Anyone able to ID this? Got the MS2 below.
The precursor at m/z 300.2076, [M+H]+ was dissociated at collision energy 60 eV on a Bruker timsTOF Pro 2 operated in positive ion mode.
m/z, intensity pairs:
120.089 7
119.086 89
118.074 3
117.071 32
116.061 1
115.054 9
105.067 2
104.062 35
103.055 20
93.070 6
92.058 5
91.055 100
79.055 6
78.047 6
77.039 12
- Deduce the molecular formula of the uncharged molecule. C18H25N3O
- Best-matching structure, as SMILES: CCc1ccc(CN(Cc2nnc(C(C)C)o2)C2CC2)cc1
